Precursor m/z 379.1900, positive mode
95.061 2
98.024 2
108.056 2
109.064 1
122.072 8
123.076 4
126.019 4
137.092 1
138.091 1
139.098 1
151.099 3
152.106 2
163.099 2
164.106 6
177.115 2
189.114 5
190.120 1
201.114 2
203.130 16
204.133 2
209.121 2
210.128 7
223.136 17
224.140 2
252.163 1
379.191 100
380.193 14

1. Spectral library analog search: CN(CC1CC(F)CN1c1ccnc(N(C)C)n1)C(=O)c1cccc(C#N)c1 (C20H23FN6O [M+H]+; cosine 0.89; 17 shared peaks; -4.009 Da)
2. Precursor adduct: [M+H]+
3. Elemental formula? C17H23FN6O3
4. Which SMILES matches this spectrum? COc1cc(C(=O)N(C)CC2CC(F)CN2c2ccnc(N(C)C)n2)on1
5. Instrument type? Bruker timsTOF Pro 2
6. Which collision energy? 20/40/60 eV combined
7. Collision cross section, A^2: 179.2
